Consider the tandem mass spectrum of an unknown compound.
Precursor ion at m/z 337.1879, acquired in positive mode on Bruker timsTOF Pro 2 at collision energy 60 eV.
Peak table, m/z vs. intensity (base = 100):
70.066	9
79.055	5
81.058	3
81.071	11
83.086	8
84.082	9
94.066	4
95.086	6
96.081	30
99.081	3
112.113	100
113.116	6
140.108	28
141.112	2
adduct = [M+H]+
precursor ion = C16H25N4O4+
formula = C16H24N4O4
groups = carboxylic acid; amide; lactam; pyrazole
smiles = CC(C)(C(=O)O)n1ccc(NC(=O)CN2CCCCCCC2=O)n1
name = 2-methyl-2-{3-[2-(2-oxoazocan-1-yl)acetamido]-1H-pyrazol-1-yl}propanoic acid
